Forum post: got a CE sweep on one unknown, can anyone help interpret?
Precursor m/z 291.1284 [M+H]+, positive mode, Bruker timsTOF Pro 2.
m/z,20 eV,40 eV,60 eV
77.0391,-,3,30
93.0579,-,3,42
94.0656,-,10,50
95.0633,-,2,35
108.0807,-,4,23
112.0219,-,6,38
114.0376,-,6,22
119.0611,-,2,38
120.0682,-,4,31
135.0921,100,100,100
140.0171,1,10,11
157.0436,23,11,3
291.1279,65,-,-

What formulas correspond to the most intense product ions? 157.0436 C6H9N2OS+, 140.0171 C6H6NOS+, 135.0921 C8H11N2+, 120.0682 C7H8N2+, 119.0611 C7H7N2+, 114.0376 C5H8NS+, 112.0219 C5H6NS+, 108.0807 C7H10N+
Formula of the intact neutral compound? C14H18N4OS
Proper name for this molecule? 2,4-dimethyl-N-(1-methyl-4,5,6,7-tetrahydro-1H-indazol-4-yl)-1,3-thiazole-5-carboxamide
What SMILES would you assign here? Cc1nc(C)c(C(=O)NC2CCCc3c2cnn3C)s1
